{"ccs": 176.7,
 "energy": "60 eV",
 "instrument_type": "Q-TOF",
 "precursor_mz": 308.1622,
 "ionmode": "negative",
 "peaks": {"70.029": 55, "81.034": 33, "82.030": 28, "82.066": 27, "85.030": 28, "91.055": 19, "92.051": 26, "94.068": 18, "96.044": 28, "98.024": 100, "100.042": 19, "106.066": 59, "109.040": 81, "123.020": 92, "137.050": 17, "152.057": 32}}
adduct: [M-H]-
formula: C15H23N3O4
fragments: 123.020 C5H3N2O2-, 109.040 C5H5N2O-, 106.066 C7H8N-, 98.024 C4H4NO2-, 85.030 C4H5O2-, 82.030 C4H4NO-, 81.034 C5H5O-, 70.029 C3H4NO-
name: N-(3-ethyl-5-methyl-1,2-oxazol-4-yl)-7-methyl-2,6-dioxa-9-azaspiro[4.5]decane-9-carboxamide
smiles: CCc1noc(C)c1NC(=O)N1CC(C)OC2(CCOC2)C1
